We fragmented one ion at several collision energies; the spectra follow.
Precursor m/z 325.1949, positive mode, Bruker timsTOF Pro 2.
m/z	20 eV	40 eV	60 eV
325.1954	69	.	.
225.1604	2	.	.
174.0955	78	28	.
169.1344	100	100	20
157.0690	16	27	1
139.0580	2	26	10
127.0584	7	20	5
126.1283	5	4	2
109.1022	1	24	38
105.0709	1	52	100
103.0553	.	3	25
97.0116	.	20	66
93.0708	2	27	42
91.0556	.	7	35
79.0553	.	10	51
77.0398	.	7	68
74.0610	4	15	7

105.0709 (C8H9+) becomes the base peak at high energy, while 169.1344 (C9H17N2O+) holds that role at low energy.
ADDUCT: [M+H]+
FRAGMENTS: 174.0955 C8H16NOS+; 169.1344 C9H17N2O+; 157.0690 C8H13OS+; 139.0580 C8H11S+; 127.0584 C7H11S+; 109.1022 C8H13+; 105.0709 C8H9+; 97.0116 C5H5S+
FORMULA: C17H28N2O2S
SMILES: O=C(NCC1CC2CCC1C2)NC1CCOC2(CCSC2)C1
NAME: 3-({bicyclo[2.2.1]heptan-2-yl}methyl)-1-{6-oxa-2-thiaspiro[4.5]decan-9-yl}urea
